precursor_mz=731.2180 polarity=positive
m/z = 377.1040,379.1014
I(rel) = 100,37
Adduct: [2M+Na]+
Formula: C20H19ClN2O2
Instrument: Bruker timsTOF Pro 2
Collision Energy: 20/40/60 eV combined
Ccs: 269.2
